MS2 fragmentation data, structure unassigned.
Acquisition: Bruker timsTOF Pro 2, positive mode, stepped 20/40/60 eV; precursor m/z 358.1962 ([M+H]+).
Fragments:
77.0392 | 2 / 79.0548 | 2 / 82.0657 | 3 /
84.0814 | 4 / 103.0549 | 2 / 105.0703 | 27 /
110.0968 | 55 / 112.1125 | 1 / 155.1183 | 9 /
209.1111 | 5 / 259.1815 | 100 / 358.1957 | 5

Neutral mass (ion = [M+H]+): 358.1962 - 1.0073 = 357.1889 Da.
Mass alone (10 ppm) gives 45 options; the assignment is C20H27N3OS, error +4.0 ppm, RDBE 9.
Interpreting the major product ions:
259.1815 C16H23N2O+, loss of C4H5NS
209.1111 C11H17N2S+, loss of C9H11NO
155.1183 C8H15N2O+, loss of C12H13NS
110.0968 C7H12N+, loss of C13H16N2OS
105.0703 C8H9+, loss of C12H19N3OS
84.0814 C5H10N+, loss of C15H18N2OS; tetrahydropyridinium (piperidine type)
Substructures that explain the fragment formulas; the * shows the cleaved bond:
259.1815 *C1CCCCN1C(C)C(=O)NC(C)c1ccccc1
209.1111 *C(C)N1CCCCC1c1nc(C)cs1
155.1183 *NC(=O)C(C)N1CCCCC1*
110.0968 *C(C)N1CCCCC1*
Pretty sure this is Cc1csc(C2CCCCN2C(C)C(=O)NC(C)c2ccccc2)n1 - formula checks out as C20H27N3OS.
